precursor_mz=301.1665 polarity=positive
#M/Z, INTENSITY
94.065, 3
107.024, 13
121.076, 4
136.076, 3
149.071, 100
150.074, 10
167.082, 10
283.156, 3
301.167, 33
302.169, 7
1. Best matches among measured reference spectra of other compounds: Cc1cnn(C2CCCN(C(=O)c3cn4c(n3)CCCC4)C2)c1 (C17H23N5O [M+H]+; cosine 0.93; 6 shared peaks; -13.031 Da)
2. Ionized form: [M+H]+
3. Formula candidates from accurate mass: C16H20N4O2 (+2.0 ppm), C12H25FO7 (+2.6 ppm), C10H22F2N4O4 (-5.6 ppm); 25 CHNOPSFCl formulas within 10 ppm
4. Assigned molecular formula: C16H20N4O2
5. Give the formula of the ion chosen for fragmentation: C16H21N4O2+
6. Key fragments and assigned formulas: 149.071 C8H9N2O+; 121.076 C7H9N2+; 107.024 C5H3N2O+
7. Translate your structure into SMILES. c1c(C(=O)NC(CO)Cc2cccnc2)nc2n1CCCC2
8. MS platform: Bruker timsTOF Pro 2
9. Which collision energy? 20/40/60 eV combined
10. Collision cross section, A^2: 175.4
